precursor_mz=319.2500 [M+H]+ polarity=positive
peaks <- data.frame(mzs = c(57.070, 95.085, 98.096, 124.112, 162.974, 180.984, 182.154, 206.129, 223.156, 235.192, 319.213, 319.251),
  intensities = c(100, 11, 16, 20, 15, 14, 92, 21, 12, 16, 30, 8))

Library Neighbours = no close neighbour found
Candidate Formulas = C15H31FN4O2 (-1.2 ppm), C18H30N4O (+2.4 ppm), C16H35N2O2P (-2.8 ppm); 5 CHNOPSFCl formulas within 5 ppm
Formula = C18H30N4O
Smiles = CC(C)(C)C(=O)N1CCCC(Cn2cc(C3CCCC3)nn2)C1
Instrument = Orbitrap ID-X
Collision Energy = NCE 30
